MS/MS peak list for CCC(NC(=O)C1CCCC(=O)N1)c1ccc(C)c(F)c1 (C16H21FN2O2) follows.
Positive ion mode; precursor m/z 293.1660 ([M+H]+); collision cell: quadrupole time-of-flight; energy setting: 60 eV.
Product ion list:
> 30 %: 123.061 [C8H8F+] | 5–30 %: 77.039 [C6H5+] 103.055 [C8H7+] | ≤ 5 %: 98.061 [C5H8NO+] 95.030 [C6H4F+]
